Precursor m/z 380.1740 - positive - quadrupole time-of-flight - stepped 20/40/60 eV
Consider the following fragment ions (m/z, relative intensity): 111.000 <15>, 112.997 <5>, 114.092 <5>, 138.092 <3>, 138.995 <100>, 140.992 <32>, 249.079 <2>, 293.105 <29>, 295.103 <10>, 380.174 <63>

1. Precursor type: [M+H]+
2. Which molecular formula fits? C19H26ClN3O3
3. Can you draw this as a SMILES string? O=C(NCCN1CCOCC1)C1CCN(C(=O)c2ccccc2Cl)CC1
4. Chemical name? 1-(2-chlorobenzoyl)-N-[2-(morpholin-4-yl)ethyl]piperidine-4-carboxamide
